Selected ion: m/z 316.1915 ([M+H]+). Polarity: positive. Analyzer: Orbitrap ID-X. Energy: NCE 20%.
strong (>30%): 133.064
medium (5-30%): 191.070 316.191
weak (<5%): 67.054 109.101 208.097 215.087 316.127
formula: C19H25NO3
precursor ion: C19H26NO3+
fragments: 191.070 C11H11O3+; 133.064 C9H9O+
smiles: C(=O)(OCC(=O)NCCC1=CCCCC1)c1ccc(CC)cc1
